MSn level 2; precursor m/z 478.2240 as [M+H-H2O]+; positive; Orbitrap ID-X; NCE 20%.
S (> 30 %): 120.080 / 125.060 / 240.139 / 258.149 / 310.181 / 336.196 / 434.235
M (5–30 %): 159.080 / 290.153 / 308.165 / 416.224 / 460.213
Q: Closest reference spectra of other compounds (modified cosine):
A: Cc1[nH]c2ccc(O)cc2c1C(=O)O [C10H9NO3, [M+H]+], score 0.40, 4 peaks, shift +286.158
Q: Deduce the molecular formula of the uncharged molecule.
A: C28H33NO7
Q: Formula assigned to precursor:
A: C28H32NO6+
Q: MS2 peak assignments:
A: 460.213 C28H30NO5+, 434.235 C27H32NO4+, 416.224 C27H30NO3+, 120.080 C8H10N+
Q: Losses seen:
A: H2O (water) to 460.213; CO2 (carbon dioxide) to 434.235
Q: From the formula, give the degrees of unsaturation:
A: 13
Q: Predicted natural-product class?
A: Alkaloids > Pseudoalkaloids > Cytochalasan alkaloids
Q: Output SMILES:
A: CC1CC=CC2C3OC3(C)C(C)C3C(Cc4ccccc4)NC(=O)C23OC(=O)OC=CC(C)(O)C1=O
Q: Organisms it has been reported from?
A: Mariannaea elegans, Aspergillus flavipes, Aspergillus clavatus, among others
